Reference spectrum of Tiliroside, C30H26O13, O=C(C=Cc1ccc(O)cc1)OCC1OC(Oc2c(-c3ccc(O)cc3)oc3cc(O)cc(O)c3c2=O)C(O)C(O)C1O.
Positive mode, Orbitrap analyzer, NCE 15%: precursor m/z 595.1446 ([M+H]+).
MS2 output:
strong | 147.0440 [C9H7O2+], 287.0553 [C15H11O6+]
medium | 165.0548 [C9H9O3+], 291.0866 [C15H15O6+], 309.0972 [C15H17O7+]
